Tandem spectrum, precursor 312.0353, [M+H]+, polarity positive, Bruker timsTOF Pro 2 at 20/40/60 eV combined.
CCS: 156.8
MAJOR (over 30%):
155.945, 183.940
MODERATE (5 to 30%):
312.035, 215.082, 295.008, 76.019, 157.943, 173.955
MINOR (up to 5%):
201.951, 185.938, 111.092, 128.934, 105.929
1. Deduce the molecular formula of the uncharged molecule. C12H14BrN3O2
2. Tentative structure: CC1CN(C(=O)c2ncccc2Br)CC1C(N)=O
